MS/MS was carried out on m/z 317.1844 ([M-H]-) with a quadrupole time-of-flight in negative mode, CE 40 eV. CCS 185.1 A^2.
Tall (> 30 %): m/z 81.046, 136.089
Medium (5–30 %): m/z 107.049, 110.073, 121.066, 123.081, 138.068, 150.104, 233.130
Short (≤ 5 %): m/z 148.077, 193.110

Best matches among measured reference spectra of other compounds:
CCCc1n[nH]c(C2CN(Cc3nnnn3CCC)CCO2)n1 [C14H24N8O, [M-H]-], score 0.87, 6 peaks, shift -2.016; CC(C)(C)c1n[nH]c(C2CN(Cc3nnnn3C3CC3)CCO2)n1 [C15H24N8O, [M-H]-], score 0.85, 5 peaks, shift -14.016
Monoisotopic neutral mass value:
318.1917
Candidate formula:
C14H22N8O
Mass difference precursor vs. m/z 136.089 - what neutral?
C7H11N5O
Structural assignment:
CCCc1n[nH]c(C2CN(Cc3nnnn3C3CC3)CCO2)n1
